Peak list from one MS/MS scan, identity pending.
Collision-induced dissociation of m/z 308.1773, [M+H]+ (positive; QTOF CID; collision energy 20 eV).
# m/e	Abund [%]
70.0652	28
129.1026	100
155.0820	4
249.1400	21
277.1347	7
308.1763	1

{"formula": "C16H22FN3O2", "groups": "amide, urea, benzene ring, pyrrolidine, aryl fluoride", "name": "N1-[3-(3-fluorophenyl)propyl]-N2-methylpyrrolidine-1,2-dicarboxamide", "smiles": "CNC(=O)C1CCCN1C(=O)NCCCc1cccc(F)c1"}
